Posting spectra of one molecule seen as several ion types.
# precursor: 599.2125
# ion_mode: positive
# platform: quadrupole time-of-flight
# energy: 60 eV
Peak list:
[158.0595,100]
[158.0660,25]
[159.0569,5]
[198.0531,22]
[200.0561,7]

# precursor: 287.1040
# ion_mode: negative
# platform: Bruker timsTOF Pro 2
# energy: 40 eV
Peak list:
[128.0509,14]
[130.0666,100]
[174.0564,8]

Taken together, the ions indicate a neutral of 288.1116 from 599.2125 as [2M+Na]+; 288.1113 from 287.1040 as [M-H]-.
Q: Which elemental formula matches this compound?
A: C15H16N2O4
Q: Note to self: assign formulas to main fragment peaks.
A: from the [2M+Na]+ precursor, 159.0569 C9H7N2O+, 158.0595 C10H8NO+
Q: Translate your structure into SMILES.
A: Cn1cc(C(=O)N2CCOCC2C(=O)O)c2ccccc21
Q: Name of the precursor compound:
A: 4-(1-methyl-1H-indole-3-carbonyl)morpholine-3-carboxylic acid
